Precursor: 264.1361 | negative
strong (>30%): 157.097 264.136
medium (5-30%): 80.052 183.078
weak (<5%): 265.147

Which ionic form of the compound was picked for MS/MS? [M-H]-
Give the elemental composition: C13H19N3O3
Molecular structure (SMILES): COCC1(C(N)=O)CCCN1C(=O)c1cc[nH]c1C
MS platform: Bruker timsTOF Pro 2
Which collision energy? 20 eV
Collision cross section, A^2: 160.9
